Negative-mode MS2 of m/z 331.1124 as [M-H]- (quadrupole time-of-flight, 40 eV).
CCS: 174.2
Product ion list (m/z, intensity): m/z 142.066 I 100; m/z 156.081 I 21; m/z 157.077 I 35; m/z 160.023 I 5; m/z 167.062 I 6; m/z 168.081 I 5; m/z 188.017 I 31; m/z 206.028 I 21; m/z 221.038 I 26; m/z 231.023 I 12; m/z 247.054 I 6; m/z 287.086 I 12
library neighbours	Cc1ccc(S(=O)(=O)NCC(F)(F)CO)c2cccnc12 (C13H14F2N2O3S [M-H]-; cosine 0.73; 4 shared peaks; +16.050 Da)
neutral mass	332.1195
candidate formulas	C17H20N2O3S (+0.6 ppm), C10H26ClN4O2PS (-1.8 ppm), C16H22ClFO4 (+1.8 ppm), C14H21FN2O4S (-2.8 ppm); 72 CHNOPSFCl formulas within 10 ppm
formula	C17H20N2O3S
precursor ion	C17H19N2O3S-
smiles	Cc1ccc2ncccc2c1S(=O)(=O)NC1CC(O)C12CCC2
